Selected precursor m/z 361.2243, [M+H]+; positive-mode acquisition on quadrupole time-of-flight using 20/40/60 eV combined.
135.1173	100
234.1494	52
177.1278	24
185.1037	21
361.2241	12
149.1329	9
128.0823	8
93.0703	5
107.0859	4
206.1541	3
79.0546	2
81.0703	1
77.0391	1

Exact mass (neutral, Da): 360.2161. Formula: C19H28N4O3. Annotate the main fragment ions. 234.1494 C14H20NO2+, 185.1037 C7H13N4O2+, 177.1278 C12H17O+, 149.1329 C11H17+, 135.1173 C10H15+. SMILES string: Cc1noc(C(C)NC(=O)CNC(=O)CC23CC4CC(CC(C4)C2)C3)n1.
